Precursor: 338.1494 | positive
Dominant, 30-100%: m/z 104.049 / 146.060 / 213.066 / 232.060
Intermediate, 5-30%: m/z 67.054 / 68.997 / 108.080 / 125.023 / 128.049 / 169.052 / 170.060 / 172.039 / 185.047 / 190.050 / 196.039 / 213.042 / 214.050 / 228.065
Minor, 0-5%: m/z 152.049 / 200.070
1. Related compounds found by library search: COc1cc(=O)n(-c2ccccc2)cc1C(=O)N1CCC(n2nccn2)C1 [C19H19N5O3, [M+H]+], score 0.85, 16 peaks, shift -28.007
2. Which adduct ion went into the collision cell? [M+H]+
3. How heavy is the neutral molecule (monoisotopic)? 337.1426
4. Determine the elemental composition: C19H19N3O3
5. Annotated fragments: 228.065 C13H10NO3+, 214.050 C12H8NO3+, 213.066 C12H9N2O2+
6. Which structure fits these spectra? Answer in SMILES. c1ccn(CCNC(=O)c2cn(-c3ccccc3)c(=O)cc2OC)c1
7. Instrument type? Orbitrap ID-X
8. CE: NCE 60%
